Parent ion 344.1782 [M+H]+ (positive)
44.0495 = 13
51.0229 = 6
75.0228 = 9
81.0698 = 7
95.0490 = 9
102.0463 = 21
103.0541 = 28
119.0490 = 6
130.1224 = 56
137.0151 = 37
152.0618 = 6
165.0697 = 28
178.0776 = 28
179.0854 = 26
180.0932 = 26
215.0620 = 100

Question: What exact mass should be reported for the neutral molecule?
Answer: 343.1703
Question: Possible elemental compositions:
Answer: C14H25F4N3S (+1.1 ppm), C10H25N5O8 (+1.8 ppm), C21H26ClNO (+1.8 ppm), C11H21N9O4 (-2.1 ppm), C13H30ClN3O3S (+3.7 ppm); 22 CHNOPSFCl formulas within 5 ppm
Question: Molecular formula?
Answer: C21H26ClNO
Question: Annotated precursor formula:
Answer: C21H27ClNO+
Question: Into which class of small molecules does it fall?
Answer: Benzene and substituted derivatives / Diphenylmethanes
Question: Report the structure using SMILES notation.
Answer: c1(Cl)ccc(C(C)(OCCC2CCCN2C)c2ccccc2)cc1
Question: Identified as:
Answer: clemastine
Question: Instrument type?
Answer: Orbitrap ID-X, MSn scans merged into one pseudo-MS2
Question: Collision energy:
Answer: NCE 15/20/40/60 merged
